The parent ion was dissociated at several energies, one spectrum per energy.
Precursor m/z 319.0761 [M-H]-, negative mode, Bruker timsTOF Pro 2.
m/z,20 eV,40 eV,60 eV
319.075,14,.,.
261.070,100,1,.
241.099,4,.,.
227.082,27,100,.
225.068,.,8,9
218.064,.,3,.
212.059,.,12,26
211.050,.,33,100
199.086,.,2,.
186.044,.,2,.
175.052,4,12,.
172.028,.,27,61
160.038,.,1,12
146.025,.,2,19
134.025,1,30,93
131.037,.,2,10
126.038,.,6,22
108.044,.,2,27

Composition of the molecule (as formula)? C15H16N2O4S. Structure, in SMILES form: CC(C)c1nc(C(=O)Nc2cccc(OCC(=O)O)c2)cs1.
